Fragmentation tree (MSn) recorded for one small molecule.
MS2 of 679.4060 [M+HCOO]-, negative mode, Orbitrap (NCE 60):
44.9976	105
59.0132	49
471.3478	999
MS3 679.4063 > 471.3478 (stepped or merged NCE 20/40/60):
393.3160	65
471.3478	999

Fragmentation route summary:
C37H59O11- -(C7H12O7)-> C30H47O4-
1. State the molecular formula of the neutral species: C36H58O9
2. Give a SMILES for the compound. CC1(C)CCC2(C(=O)OC3OC(CO)C(O)C(O)C3O)CCC3(C)C(=CCC4C5(C)CCC(O)C(C)(CO)C5CCC43C)C2C1
